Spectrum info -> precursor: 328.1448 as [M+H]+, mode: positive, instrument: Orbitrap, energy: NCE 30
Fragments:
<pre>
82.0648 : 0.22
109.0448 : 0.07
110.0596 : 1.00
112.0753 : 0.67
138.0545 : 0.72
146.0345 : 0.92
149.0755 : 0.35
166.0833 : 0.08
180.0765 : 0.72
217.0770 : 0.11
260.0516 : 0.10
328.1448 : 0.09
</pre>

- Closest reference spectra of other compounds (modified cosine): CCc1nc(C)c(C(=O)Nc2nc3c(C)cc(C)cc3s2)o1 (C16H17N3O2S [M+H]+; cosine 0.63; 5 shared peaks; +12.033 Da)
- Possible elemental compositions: C13H18F5N3O (+1.6 ppm), C14H27Cl2NO3 (+2.2 ppm), C18H18FN3O2 (-2.4 ppm); 22 CHNOPSFCl formulas within 5 ppm
- Which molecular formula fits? C18H18FN3O2
- Formula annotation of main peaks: 217.0770 C12H10FN2O+, 180.0765 C8H10N3O2+, 149.0755 C10H10F+, 146.0345 C7H4N3O+, 112.0753 C6H10NO+, 110.0596 C6H8NO+, 109.0448 C7H6F+, 82.0648 C5H8N+
- Which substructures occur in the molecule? benzene ring; aryl fluoride
- SMILES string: CCc1nc(C)c(-c2nc(C3(c4cc(F)ccc4C)CC3)no2)o1
